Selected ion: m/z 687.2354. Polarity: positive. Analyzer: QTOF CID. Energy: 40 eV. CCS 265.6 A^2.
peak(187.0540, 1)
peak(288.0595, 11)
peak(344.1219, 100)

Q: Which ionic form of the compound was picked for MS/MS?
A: [2M+H]+
Q: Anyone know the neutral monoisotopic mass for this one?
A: 343.1137
Q: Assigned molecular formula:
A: C13H21N5O2S2
